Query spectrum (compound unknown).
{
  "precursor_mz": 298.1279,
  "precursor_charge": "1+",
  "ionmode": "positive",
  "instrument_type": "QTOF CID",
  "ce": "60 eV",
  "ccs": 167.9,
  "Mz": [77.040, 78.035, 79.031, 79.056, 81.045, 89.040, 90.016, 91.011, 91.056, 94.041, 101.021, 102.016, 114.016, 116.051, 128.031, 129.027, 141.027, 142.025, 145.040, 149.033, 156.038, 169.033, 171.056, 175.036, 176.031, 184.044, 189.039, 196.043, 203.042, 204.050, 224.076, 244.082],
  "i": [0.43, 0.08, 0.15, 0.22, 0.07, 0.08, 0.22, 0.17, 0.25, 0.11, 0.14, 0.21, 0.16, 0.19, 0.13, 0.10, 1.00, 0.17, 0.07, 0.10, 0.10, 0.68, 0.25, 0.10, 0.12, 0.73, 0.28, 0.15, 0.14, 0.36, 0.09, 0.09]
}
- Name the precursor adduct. [M+H]+
- Write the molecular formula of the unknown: C13H14F3N5
- Connectivity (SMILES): FC(F)(F)c1nnc2ccc(NCC3CC=CCC3)nn12
